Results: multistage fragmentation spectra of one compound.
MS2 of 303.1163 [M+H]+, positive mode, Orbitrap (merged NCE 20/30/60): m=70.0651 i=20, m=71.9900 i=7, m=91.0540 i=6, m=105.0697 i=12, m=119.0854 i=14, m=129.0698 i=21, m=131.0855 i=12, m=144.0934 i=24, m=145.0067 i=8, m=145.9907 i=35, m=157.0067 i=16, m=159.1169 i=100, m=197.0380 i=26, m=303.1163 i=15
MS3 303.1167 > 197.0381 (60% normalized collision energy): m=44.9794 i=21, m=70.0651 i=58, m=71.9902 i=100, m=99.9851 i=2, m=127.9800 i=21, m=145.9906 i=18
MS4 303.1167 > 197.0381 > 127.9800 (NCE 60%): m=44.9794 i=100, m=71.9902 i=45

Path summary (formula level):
C16H19N2O2S+ -(C8H10)-> C8H9N2O2S+ -(C4H7N)-> C4H2NO2S+
Formula: C16H18N2O2S
Smiles: Cc1cccc(C2CCCN2C(=O)c2csc(=O)[nH]2)c1C
Name: 4-[2-(2,3-dimethylphenyl)pyrrolidine-1-carbonyl]-2,3-dihydro-1,3-thiazol-2-one
